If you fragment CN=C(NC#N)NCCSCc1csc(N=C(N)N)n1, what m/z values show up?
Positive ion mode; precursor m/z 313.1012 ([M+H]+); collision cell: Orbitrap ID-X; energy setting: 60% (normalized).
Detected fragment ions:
strong (>30%): 113.0166 [C4H5N2S+] 138.0120 [C5H4N3S+]
medium (5-30%): 155.0385 [C5H7N4S+] 70.9947 [C3H3S+] 117.0479 [C4H9N2S+] 86.0056 [C3H4NS+] 43.0290 [CH3N2+]
weak (<5%): 85.0506 [C2H5N4+]
